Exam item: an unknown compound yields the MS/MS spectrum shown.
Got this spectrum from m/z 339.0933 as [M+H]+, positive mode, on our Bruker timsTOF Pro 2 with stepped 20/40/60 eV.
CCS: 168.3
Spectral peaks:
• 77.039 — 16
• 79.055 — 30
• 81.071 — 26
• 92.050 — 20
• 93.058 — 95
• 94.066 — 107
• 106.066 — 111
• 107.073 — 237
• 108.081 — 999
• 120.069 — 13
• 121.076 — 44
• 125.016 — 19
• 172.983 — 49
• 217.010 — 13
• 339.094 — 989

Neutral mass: 338.0856. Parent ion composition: C16H20ClN2O2S+. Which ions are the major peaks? 172.983 C7H6ClOS+; 121.076 C7H9N2+; 108.081 C7H10N+; 107.073 C7H9N+; 106.066 C7H8N+; 94.066 C6H8N+; 93.058 C6H7N+. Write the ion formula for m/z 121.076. C7H9N2+. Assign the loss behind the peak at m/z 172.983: C9H14N2O. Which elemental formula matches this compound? C16H19ClN2O2S. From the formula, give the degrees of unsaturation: 8. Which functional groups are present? sulfone; secondary amine; benzene ring; pyridine; aryl chloride. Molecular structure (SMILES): CCS(=O)(=O)c1cc(Cl)cc(CNCc2ccc(C)nc2)c1.
